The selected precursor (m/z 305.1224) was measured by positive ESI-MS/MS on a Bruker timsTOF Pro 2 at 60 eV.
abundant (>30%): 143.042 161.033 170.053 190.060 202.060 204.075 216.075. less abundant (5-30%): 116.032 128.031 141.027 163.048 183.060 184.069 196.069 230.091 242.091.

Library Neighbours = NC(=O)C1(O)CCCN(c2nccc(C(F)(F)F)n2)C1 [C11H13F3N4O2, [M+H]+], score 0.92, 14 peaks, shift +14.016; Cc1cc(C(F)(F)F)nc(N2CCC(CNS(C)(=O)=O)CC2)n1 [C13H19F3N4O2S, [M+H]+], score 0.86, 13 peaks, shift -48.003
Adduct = [M+H]+
Candidate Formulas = C12H15F3N4O2 (+1.4 ppm), C10H20N6OS2 (+3.7 ppm), C9H22ClFN4O2S (+5.0 ppm), C8H22FN4O3PS (+5.6 ppm), C10H21FO9 (-6.0 ppm); 42 CHNOPSFCl formulas within 10 ppm
Formula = C12H15F3N4O2
Precursor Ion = C12H16F3N4O2+
Fragments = 242.091 C11H11F3N3+; 216.075 C9H9F3N3+; 204.075 C8H9F3N3+; 202.060 C8H7F3N3+; 190.060 C7H7F3N3+; 163.048 C6H6F3N2+; 161.033 C6H4F3N2+; 128.031 C6H4F2N+
Smiles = FC(F)(F)c1cc(C)nc(N2CCCC(O)(C(N)=O)C2)n1
